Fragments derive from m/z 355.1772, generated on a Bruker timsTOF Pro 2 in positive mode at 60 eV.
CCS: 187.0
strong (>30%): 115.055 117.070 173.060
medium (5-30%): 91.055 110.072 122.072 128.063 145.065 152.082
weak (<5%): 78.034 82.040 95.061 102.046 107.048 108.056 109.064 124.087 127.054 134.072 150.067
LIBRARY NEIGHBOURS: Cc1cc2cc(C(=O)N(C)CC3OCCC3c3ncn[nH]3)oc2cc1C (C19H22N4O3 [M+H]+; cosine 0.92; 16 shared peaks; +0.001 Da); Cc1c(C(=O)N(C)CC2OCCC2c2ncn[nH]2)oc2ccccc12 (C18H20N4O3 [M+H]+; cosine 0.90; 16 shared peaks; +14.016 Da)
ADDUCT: [M+H]+
FORMULA: C19H22N4O3
FRAGMENTS: 173.060 C11H9O2+; 117.070 C9H9+; 115.055 C9H7+
RDBE: 11
SMILES: Cc1c(C(=O)N(C)CC2OCCC2c2ncn[nH]2)oc2c(C)cccc12
